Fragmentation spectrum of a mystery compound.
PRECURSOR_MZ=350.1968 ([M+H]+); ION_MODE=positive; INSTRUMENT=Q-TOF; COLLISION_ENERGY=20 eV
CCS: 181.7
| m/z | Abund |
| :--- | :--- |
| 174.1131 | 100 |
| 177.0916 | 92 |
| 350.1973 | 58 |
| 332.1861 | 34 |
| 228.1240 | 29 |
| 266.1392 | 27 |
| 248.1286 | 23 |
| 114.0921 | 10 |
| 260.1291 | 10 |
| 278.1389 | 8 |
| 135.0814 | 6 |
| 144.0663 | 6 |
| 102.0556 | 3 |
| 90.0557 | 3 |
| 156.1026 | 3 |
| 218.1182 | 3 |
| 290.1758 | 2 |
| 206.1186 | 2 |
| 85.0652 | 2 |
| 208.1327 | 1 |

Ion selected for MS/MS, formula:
C19H28NO5+
Formula:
C19H27NO5
Functional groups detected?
carboxylic acid; amide; benzene ring
Can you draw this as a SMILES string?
Cc1cccc(OCCC(=O)N(CCC(=O)O)C2CCOCC2)c1C
